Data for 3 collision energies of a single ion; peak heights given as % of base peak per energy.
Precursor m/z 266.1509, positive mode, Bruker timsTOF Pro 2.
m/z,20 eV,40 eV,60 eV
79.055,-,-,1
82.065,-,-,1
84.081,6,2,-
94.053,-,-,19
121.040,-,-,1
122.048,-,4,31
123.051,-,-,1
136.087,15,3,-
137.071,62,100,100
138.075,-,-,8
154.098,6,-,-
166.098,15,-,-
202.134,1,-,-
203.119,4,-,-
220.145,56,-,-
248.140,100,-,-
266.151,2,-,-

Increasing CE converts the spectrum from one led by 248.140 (C13H18N3O2+) to one led by 137.071 (C7H9N2O+).
ADDUCT	[M+H]+
FRAGMENTS	248.140 C13H18N3O2+; 220.145 C12H18N3O+; 166.098 C8H12N3O+; 137.071 C7H9N2O+; 136.087 C7H10N3+; 122.048 C6H6N2O+; 94.053 C5H6N2+
FORMULA	C13H19N3O3
SMILES	CC(C)c1cc(C(=O)NCC2(C(=O)O)CCC2)n[nH]1
